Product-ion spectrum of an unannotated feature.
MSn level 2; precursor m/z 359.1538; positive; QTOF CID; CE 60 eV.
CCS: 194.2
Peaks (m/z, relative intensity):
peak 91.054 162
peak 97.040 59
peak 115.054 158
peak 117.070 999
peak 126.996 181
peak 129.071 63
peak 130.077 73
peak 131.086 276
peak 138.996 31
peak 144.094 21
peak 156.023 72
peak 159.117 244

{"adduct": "[M+H]+", "neutral_mass": "358.1463", "precursor_ion": "C18H23N4O2S+", "fragments": "159.117 C12H15+; 156.023 C5H6N3OS+; 131.086 C10H11+; 130.077 C10H10+; 126.996 C4H3N2OS+; 117.070 C9H9+; 115.054 C9H7+; 91.054 C7H7+", "diagnostic_ions": "91.054 = benzyl/tropylium", "formula": "C18H22N4O2S", "rdbe": "10", "groups": "amide, aniline nitrogen, thioether, benzene ring, pyrimidine", "name": "2-[(4-amino-6-oxo-1,6-dihydropyrimidin-2-yl)sulfanyl]-N-[1-(5,6,7,8-tetrahydronaphthalen-2-yl)ethyl]acetamide", "smiles": "CC(NC(=O)CSc1nc(N)cc(=O)[nH]1)c1ccc2c(c1)CCCC2"}
